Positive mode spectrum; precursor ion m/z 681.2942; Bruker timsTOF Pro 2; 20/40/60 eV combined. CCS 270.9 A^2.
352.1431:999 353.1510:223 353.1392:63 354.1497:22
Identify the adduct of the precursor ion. [2M+Na]+. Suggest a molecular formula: C18H20FN3O2. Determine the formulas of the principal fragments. 352.1431 C18H20FN3NaO2+.
